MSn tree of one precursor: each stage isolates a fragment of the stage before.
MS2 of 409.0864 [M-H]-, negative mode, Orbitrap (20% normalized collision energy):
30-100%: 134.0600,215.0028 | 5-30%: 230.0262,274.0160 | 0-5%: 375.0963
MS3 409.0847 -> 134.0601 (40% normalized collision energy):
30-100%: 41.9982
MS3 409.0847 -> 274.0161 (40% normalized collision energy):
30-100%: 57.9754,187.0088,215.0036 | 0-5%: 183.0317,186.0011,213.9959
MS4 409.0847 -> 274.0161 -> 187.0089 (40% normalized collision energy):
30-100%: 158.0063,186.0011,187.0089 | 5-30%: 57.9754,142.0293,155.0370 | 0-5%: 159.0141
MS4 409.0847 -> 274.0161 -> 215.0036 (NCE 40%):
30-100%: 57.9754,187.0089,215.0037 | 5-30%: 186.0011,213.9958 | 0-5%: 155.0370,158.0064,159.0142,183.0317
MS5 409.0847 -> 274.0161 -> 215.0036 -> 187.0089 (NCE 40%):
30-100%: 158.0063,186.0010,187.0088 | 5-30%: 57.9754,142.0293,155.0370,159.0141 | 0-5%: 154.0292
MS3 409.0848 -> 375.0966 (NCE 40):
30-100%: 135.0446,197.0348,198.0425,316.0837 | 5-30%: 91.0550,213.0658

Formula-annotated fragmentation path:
C21H17N2O5S- -(C13H9NO4S)-> C8H8NO-
C21H17N2O5S- -(H2S)-> C21H15N2O5-
FORMULA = C21H18N2O5S
SMILES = COc1ccc(-c2ccc(C(=O)O)o2)c(NC(=S)NC(=O)c2ccccc2C)c1
